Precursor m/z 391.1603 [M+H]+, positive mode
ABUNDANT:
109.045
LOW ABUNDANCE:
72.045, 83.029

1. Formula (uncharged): C19H23FN4O2S
2. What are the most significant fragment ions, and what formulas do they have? 109.045 C7H6F+
3. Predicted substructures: urea, benzene ring, piperidine, thiazole, aryl fluoride
4. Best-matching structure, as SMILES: C(=O)(N(C)C)N1CCC(C(=O)N=c2sccn2Cc2ccccc2F)CC1
5. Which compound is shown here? N4-{3-[(2-fluorophenyl)methyl]-2,3-dihydro-1,3-thiazol-2-ylidene}-N1,N1-dimethylpiperidine-1,4-dicarboxamide
6. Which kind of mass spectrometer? Bruker timsTOF Pro 2
7. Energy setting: 60 eV
8. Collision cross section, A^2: 184.1
